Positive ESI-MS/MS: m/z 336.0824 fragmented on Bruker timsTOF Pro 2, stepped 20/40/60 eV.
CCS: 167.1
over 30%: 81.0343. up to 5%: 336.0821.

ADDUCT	[M+H]+
FORMULA	C15H14FN3O3S
PRECURSOR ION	C15H15FN3O3S+
GROUPS	aniline nitrogen; sulfonamide; benzene ring; furan; imidazole; aryl fluoride
SMILES	Cn1cnc(S(=O)(=O)N(Cc2ccco2)c2ccccc2F)c1
